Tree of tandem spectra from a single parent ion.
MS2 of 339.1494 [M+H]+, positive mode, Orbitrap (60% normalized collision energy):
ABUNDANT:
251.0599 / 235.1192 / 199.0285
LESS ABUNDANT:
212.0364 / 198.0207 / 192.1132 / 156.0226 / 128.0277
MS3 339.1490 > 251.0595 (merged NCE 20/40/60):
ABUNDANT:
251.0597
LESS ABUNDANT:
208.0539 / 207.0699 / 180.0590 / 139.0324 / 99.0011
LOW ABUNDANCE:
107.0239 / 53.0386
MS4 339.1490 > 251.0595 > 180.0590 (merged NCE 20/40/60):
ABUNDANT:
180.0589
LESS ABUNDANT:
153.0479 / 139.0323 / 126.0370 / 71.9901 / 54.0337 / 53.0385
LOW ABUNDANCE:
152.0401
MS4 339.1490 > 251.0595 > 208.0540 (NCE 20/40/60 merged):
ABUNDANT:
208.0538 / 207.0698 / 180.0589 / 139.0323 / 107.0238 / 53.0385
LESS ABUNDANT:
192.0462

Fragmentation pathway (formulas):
C15H23N4O3S+ -(C5H12O)-> C10H11N4O2S+ -(CHNO)-> C9H10N3OS+
FORMULA: C15H22N4O3S
SMILES: CC(=O)C(C)Sc1nc2c(c(=O)[nH]c(=O)n2C)n1CCC(C)C
